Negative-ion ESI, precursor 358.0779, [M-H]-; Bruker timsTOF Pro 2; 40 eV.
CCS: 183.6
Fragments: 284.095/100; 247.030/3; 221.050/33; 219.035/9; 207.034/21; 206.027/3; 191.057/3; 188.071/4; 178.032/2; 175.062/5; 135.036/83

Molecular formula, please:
C16H14FN5O2S
2D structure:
Cc1nc2nc(SCC(=O)Nc3ccc(F)cc3)[nH]c(=O)c2nc1C
Compound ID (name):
2-[(6,7-dimethyl-4-oxo-3,4-dihydropteridin-2-yl)sulfanyl]-N-(4-fluorophenyl)acetamide
